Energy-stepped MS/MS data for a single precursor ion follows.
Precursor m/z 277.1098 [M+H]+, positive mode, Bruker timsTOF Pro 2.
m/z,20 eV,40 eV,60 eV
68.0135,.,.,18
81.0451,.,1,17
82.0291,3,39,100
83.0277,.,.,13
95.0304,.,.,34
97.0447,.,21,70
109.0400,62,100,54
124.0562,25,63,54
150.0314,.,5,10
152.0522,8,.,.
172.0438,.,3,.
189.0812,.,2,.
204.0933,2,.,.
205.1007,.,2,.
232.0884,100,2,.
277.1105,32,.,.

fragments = 232.0884 C12H11FN3O+; 124.0562 C7H7FN+; 109.0400 C5H5N2O+; 97.0447 C6H6F+; 95.0304 C6H4F+; 81.0451 C4H5N2+
formula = C13H13FN4O2
smiles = Cn1cc(C(=O)NC(C(N)=O)c2ccc(F)cc2)cn1
